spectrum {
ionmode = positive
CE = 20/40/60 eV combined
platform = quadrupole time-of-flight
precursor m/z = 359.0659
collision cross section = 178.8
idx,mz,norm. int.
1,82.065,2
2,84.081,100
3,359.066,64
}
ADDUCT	[M+H]+
CANDIDATE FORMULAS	C12H12ClFN6O4 (-1.8 ppm), C13H13ClF2N6S (+2.0 ppm), C15H19ClN2O2S2 (+2.7 ppm), C10H17ClFN4O5P (-6.4 ppm); 151 CHNOPSFCl formulas within 10 ppm
FORMULA	C15H19ClN2O2S2
PRECURSOR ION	C15H20ClN2O2S2+
SMILES	Cc1sc2ccc(Cl)cc2c1S(=O)(=O)N(C)C1CCNCC1
NAME	5-chloro-N,2-dimethyl-N-(piperidin-4-yl)-1-benzothiophene-3-sulfonamide
